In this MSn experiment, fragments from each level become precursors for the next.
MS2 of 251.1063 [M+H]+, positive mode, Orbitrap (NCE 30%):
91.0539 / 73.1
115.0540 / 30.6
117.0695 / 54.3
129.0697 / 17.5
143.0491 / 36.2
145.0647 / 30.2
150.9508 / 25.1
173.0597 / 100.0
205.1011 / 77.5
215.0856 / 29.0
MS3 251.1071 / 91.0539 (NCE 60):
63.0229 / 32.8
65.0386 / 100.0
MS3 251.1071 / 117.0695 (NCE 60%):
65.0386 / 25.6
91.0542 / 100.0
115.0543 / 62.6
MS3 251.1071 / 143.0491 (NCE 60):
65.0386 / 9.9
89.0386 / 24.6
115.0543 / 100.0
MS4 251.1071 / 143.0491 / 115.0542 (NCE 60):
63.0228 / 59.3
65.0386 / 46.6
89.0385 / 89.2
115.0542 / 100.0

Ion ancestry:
C17H15O2+, minus C10H8O2 gives C7H7+
C17H15O2+, minus C8H6O2 gives C9H9+
C17H15O2+, minus C7H8O gives C10H7O+, minus CO gives C9H7+
Candidate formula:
C17H14O2
Any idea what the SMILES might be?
O=C1OCC(c2ccccc2)=C1Cc1ccccc1
What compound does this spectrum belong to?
Ralfuranone L
Known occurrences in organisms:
Ralstonia solanacearum
